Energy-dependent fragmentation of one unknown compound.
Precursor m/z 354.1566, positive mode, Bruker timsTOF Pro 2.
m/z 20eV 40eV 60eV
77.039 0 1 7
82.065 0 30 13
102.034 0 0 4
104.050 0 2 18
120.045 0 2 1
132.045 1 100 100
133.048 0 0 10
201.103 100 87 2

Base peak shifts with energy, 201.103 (C12H13N2O+) first, then 132.045 (C8H6NO+) at the top of the ramp.
adduct	[M+H]+
formula	C18H19N5O3
smiles	N1(Cc2nc3ccccc3o2)CCCC1c1nc(C(=O)NC2CC2)no1
name	5-{1-[(1,3-benzoxazol-2-yl)methyl]pyrrolidin-2-yl}-N-cyclopropyl-1,2,4-oxadiazole-3-carboxamide
